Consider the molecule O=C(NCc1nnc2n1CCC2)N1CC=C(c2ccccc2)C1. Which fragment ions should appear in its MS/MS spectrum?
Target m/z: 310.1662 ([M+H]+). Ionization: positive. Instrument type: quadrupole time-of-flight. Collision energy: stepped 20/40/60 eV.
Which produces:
|No.|Ion m/z|I(rel)|label|
|:---|:---|:---|:---|
|1|122.072|49|C6H8N3+|
|2|127.054|4|C10H7+|
|3|128.062|10|C10H8+|
|4|129.070|12|C10H9+|
|5|146.097|8|C10H12N+|
|6|165.078|100|C7H9N4O+|
|7|310.167|9|C17H20N5O+|
CCS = 181.9
